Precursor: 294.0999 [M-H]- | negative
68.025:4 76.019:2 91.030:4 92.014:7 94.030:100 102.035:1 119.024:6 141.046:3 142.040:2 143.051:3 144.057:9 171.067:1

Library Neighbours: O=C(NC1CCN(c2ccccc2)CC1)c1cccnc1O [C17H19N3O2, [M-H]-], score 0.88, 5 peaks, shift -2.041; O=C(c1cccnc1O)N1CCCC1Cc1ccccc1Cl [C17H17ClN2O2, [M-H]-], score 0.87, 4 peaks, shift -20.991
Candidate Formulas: C7H15ClFN9O (-0.1 ppm), C8H18F4N3O2P (-0.3 ppm), C15H13N5O2 (+0.9 ppm), C12H22FNO2S2 (-1.4 ppm), C8H18N5O5P (+8.9 ppm); 30 CHNOPSFCl formulas within 10 ppm
Formula: C15H13N5O2
Fragments: 144.057 C8H6N3-; 141.046 C9H5N2-; 119.024 C6H3N2O-; 94.030 C5H4NO-; 92.014 C5H2NO-; 91.030 C5H3N2-; 68.025 C2H2N3-
Smiles: O=C(NCc1ccc(-n2cncn2)cc1)c1cccnc1O
Instrument: Bruker timsTOF Pro 2
Collision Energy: 60 eV
Ccs: 175.1
